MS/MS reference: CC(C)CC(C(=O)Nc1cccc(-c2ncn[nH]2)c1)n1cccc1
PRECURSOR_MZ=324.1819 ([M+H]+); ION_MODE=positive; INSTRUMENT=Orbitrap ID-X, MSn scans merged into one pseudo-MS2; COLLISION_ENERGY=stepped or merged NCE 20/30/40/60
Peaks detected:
[41.039,139] | [43.054,121] | [53.039,150] | [65.038,60] | [67.054,49] | [68.049,37] | [80.049,869] | [92.049,53] | [93.057,56] | [94.065,432] | [105.033,39] | [119.060,41] | [134.071,75] | [136.112,1000] | [161.082,228] | [324.182,634]
